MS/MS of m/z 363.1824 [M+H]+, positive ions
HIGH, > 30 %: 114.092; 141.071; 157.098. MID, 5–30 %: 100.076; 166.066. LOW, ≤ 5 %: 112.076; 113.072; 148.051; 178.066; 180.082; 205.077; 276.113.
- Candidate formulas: C18H23FN4O3 (-0.8 ppm), C21H22N4O2 (+2.3 ppm), C17H27FO7 (+2.9 ppm), C21H27FO2S (+9.8 ppm); 66 CHNOPSFCl formulas within 10 ppm
- Anyone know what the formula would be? C21H22N4O2
- Ion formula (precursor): C21H23N4O2+
- how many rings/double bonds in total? 13
- Which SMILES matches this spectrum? N#Cc1nc(Cc2cccc3ccccc23)oc1NCCN1CCOCC1
- Instrument: Bruker timsTOF Pro 2
- Collision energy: 40 eV
- CCS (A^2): 192.2
